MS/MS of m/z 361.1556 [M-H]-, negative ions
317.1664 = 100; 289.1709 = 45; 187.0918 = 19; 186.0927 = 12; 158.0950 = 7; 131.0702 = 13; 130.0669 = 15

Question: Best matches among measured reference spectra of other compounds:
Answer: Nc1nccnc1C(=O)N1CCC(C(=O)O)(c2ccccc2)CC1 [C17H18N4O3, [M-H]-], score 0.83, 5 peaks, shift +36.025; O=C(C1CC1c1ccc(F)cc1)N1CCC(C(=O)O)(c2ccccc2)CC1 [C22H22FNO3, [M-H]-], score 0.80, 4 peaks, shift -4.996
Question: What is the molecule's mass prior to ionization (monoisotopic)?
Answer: 362.1630
Question: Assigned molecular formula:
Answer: C22H22N2O3
Question: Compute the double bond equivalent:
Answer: 13
Question: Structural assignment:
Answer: Cn1c(C(=O)N2CCC(C(=O)O)(c3ccccc3)CC2)cc2ccccc21
Question: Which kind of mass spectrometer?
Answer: Bruker timsTOF Pro 2
Question: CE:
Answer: 20 eV
Question: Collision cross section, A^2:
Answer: 207.3
